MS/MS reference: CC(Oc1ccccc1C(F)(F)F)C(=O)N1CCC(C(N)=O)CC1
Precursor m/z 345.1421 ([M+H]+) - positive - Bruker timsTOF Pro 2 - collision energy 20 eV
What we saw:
Big peaks: 297.1412, 325.1363 | Mid-size peaks: 300.1210, 345.1425 | Small peaks: 127.0873, 166.0860, 183.1132, 328.1160
